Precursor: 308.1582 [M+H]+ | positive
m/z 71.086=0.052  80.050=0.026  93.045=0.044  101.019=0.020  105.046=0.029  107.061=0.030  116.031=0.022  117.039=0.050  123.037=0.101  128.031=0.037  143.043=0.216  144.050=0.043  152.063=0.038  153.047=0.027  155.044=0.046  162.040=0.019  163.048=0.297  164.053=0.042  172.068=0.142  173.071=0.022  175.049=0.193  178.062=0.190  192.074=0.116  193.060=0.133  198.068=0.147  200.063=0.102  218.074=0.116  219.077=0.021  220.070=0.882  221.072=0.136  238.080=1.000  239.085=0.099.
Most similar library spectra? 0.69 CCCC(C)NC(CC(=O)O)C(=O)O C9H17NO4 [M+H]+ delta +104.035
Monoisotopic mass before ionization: 307.1508
What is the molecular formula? C13H20F3N3O2
Which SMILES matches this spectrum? O=C(Cn1cc(CCO)c(C(F)(F)F)n1)NC(C)(C)CC
Instrument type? Bruker timsTOF Pro 2
CE: stepped 20/40/60 eV
Collision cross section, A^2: 172.0
